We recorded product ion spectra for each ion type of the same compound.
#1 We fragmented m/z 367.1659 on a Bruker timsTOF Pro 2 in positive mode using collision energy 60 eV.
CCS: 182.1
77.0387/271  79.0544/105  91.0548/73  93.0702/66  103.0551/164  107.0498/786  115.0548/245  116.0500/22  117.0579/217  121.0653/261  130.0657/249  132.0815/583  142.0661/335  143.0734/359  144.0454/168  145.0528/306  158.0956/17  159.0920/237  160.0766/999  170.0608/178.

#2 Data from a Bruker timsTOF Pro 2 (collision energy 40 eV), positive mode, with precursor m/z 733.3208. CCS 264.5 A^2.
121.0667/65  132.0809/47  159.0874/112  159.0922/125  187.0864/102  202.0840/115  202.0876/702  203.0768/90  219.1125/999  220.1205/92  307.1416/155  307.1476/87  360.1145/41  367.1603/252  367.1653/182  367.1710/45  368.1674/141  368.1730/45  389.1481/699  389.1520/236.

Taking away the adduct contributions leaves 366.1586 from 367.1659 as [M+H]+; 366.1568 from 733.3208 as [2M+H]+.
FORMULA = C21H22N2O4
FRAGMENTS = from the [M+H]+ precursor, 160.0766 C10H10NO+, 143.0734 C10H9N+, 142.0661 C10H8N+, 132.0815 C9H10N+, 107.0498 C7H7O+
NAME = methyl (2S)-2-[3-(2-hydroxyphenyl)propanamido]-3-(1H-indol-3-yl)propanoate
SMILES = COC(=O)C(Cc1c[nH]c2ccccc12)NC(=O)CCc1ccccc1O
